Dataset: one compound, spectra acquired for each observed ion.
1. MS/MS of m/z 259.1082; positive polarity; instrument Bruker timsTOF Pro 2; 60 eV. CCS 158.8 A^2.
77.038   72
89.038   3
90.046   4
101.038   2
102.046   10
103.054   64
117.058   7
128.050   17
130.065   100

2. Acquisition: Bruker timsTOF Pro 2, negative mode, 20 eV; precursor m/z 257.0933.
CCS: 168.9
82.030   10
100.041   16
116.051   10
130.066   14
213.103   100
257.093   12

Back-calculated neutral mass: 258.1009 from 259.1082 as [M+H]+, 258.1006 from 257.0933 as [M-H]-.
What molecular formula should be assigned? C14H14N2O3
Q: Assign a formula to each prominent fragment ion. from the [M+H]+ precursor, 130.065 C9H8N+, 128.050 C9H6N+, 117.058 C8H7N+, 77.038 C6H5+
Molecular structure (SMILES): O=C(O)C1CN(C(=O)Cn2ccc3ccccc32)C1
